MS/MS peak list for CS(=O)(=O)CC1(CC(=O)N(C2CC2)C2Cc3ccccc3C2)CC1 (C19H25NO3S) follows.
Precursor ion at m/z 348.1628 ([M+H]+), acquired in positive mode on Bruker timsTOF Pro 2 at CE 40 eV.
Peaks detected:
below 5%: 67.055 [C5H7+]; 81.001 [CH5O2S+]; 84.057 [C5H8O+]; 85.065 [C5H9O+]; 91.055 [C7H7+]
5-30%: 83.050 [C5H7O+]; 115.055 [C9H7+]; 147.048 [C6H11O2S+]; 174.128 [C12H16N+]
above 30% of base peak: 117.070 [C9H9+]
Ion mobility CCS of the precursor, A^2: 181.4
